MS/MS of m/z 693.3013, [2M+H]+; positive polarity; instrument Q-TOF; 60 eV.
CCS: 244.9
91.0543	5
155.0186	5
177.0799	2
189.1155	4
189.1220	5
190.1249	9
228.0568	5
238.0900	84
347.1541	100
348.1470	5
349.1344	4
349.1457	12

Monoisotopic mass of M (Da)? 346.1463. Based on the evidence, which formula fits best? C17H22N4O2S. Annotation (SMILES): Cc1cncc(NCc2cccc(S(=O)(=O)N3CCCCC3)c2)n1.
